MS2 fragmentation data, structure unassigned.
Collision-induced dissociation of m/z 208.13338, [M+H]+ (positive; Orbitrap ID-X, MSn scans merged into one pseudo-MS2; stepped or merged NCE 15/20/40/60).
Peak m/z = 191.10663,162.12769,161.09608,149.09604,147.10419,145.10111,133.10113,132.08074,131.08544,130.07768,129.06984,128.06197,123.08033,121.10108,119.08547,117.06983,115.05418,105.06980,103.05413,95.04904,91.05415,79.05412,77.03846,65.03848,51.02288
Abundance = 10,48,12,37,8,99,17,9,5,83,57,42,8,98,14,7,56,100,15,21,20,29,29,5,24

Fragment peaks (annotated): 145.10111 C11H13+; 130.07768 C10H10+; 129.06984 C10H9+; 121.10108 C9H13+; 105.06980 C8H9+
Formula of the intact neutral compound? C12H17NO2
Unsaturation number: 5
What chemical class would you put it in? Carboxylic acids and derivatives
To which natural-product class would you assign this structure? Amino acids and Peptides / Small peptides / Aminoacids
Tentative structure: Cc1cc(C)c(CC(N)C(=O)O)c(C)c1
Compound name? 2-Amino-3-(2,4,6-trimethylphenyl)propanoic acid
Reported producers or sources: Mus musculus
